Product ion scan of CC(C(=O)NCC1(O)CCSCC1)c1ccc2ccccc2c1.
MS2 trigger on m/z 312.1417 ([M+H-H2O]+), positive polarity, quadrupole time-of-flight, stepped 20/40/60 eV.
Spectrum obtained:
30-100%: 113.042 [C6H9S+] / 155.086 [C12H11+] / 312.142 [C19H22NOS+]
5-30%: 77.039 [C6H5+] / 79.055 [C6H7+] / 85.011 [C4H5S+] / 115.054 / 127.055 [C10H7+] / 129.070 [C10H9+] / 130.069 [C6H12NS+] / 153.070 [C12H9+] / 154.077 [C12H10+]
0-5%: 128.062 [C10H8+]
